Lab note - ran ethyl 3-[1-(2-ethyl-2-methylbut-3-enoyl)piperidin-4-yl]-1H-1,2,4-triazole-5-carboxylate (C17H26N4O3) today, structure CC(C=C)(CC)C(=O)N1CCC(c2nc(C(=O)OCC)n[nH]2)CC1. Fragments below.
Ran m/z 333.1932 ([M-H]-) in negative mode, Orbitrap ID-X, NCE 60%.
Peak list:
strong (>30%): 166.0615 221.1036
medium (5-30%): 41.0140 94.0406 138.0302 149.0827 167.0694 180.0773
weak (<5%): 153.0538 193.0724
